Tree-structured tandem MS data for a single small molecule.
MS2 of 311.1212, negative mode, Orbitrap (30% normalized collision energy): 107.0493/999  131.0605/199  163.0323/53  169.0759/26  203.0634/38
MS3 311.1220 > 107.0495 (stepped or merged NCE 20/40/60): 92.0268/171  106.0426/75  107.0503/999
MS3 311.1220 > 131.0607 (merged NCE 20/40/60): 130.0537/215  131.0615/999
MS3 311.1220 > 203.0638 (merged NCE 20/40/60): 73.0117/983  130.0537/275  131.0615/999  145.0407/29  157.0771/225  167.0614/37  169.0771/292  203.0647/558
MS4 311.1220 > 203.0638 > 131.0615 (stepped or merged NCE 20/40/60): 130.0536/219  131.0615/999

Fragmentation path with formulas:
C18H19N2OS- -(C11H12N2S)-> C7H7O-
C18H19N2OS- -(C10H12OS)-> C8H7N2-
C18H19N2OS- -(C7H8O)-> C11H11N2S- -(C3H4S)-> C8H7N2-
Question: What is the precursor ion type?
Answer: [M-H]-
Question: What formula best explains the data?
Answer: C18H20N2OS
Question: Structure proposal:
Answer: Cc1cccc(OCCCSCc2nc3ccccc3[nH]2)c1
